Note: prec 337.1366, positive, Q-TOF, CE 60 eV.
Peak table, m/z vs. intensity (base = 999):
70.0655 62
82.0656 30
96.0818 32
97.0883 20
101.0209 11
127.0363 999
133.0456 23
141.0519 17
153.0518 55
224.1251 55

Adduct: [M+H]+
Formula: C17H18F2N2O3
Name: 2-({4-[(2,6-difluorophenyl)methyl]piperidin-1-yl}methyl)-1,3-oxazole-4-carboxylic acid
Smiles: O=C(O)c1coc(CN2CCC(Cc3c(F)cccc3F)CC2)n1
